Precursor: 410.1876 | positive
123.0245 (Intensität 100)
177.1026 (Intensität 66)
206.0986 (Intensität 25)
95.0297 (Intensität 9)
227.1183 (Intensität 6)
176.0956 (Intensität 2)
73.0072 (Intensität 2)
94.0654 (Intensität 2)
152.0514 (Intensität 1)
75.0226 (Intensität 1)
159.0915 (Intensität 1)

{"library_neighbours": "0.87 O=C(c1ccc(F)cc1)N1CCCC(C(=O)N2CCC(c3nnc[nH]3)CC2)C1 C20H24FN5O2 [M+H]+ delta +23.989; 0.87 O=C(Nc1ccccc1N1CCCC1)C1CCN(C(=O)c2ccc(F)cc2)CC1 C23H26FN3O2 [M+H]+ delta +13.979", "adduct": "[M+H]+", "candidate_formulas": "C23H24FN3O3 (+0.4 ppm), C13H25ClF5N7 (+5.6 ppm), C13H28FN9OS2 (-9.5 ppm); 110 CHNOPSFCl formulas within 10 ppm", "formula": "C23H24FN3O3", "fragments": "227.1183 C14H15N2O+; 206.0986 C12H13FNO+; 177.1026 C10H13N2O+; 123.0245 C7H4FO+; 95.0297 C6H4F+", "smiles": "O=C(Nc1ccc(N2CCCC2=O)cc1)C1CCN(C(=O)c2ccc(F)cc2)CC1", "instrument": "Bruker timsTOF Pro 2", "collision_energy": "40 eV", "ccs": "187.7"}
